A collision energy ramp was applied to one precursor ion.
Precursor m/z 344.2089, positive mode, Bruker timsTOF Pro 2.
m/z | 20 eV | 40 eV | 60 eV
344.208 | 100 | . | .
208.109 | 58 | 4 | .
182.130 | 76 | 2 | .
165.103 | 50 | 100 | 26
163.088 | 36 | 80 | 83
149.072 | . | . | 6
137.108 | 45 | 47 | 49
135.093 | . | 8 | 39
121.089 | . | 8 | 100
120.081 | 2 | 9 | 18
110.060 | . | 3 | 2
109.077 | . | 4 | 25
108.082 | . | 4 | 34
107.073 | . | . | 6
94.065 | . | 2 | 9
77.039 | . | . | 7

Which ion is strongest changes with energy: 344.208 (C18H26N5O2+) at the low end, 121.089 (C8H11N+) at the high end.
Q: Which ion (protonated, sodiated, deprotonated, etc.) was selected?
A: [M+H]+
Q: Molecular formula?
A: C18H25N5O2
Q: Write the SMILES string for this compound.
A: CCc1n[nH]c(=O)c(CNC(=O)NCc2cc(C)nc(C)c2)c1CC
